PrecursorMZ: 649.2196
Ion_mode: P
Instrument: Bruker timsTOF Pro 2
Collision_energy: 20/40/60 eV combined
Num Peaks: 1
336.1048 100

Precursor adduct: [2M+Na]+
Theoretical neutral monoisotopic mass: 313.1148
Molecular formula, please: C15H20FNO3S
